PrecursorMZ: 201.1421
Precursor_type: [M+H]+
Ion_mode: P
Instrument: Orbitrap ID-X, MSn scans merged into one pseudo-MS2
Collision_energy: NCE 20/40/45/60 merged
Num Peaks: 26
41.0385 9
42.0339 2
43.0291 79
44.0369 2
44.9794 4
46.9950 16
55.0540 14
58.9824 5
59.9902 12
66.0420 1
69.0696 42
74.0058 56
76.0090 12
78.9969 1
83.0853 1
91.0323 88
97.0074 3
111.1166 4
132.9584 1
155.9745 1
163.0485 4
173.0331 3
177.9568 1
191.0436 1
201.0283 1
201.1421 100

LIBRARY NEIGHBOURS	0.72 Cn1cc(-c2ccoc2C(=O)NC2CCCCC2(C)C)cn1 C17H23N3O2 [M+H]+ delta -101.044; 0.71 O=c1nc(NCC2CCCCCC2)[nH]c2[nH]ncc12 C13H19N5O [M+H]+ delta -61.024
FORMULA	C10H20N2S
SMILES	C1CC(C)(C)NC(SC)=NC1(C)C
